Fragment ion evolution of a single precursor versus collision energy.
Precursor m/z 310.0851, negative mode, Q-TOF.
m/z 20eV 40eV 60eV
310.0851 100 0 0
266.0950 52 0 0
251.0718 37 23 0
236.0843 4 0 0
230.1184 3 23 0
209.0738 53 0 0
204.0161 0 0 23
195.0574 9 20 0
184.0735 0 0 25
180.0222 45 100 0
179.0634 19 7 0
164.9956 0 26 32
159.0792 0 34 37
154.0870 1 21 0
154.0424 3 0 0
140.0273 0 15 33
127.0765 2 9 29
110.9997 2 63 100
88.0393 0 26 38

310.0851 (C15H17ClNO4-) dominates at low energy and 110.9997 (C6H4Cl-) at high energy.
Adduct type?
[M-H]-
Predicted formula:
C15H18ClNO4
Structure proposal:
CN(CC(=O)O)C(=O)C1(c2ccc(Cl)cc2)CCOCC1
